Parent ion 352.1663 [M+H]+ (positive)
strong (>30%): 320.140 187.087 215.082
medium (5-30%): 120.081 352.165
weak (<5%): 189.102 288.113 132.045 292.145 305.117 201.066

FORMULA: C20H21N3O3
PRECURSOR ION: C20H22N3O3+
SMILES: COCc1cccc(NC(=O)c2cn(C)nc2-c2ccccc2OC)c1
INSTRUMENT: Bruker timsTOF Pro 2
COLLISION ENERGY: 20 eV
CCS: 189.1
